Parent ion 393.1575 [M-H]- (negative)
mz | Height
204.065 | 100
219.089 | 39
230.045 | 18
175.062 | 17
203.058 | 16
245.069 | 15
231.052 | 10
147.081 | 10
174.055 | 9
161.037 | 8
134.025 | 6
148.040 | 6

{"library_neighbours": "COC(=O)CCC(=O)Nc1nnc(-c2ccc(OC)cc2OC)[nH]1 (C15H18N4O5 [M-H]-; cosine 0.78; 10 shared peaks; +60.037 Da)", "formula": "C21H22N4O4", "groups": "amide; methoxy; benzene ring", "smiles": "COc1ccc(-c2nnc(NC(=O)C3Cc4cc(C)c(C)cc4O3)[nH]2)c(OC)c1", "instrument": "Bruker timsTOF Pro 2", "collision_energy": "40 eV", "ccs": "210.9"}
